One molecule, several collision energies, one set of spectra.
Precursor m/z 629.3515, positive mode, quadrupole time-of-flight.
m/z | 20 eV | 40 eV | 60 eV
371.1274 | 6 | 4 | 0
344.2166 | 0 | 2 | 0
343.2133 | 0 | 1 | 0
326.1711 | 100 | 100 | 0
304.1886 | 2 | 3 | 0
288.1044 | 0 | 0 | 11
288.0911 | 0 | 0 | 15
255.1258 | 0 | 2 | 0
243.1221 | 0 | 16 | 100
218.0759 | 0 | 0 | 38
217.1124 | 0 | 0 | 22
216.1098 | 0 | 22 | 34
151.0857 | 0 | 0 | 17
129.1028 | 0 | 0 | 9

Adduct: [2M+Na]+
Fragments: 326.1711 C14H21N7NaO+; 216.1098 C10H15N3NaO+; 151.0857 C8H11N2O+
Formula: C14H21N7O
Name: N-[1-(1-cyclopropyl-1H-1,2,3,4-tetrazol-5-yl)ethyl]-1-methyl-5-(propan-2-yl)-1H-pyrazole-3-carboxamide
Smiles: CC(C)c1cc(C(=O)NC(C)c2nnnn2C2CC2)nn1C
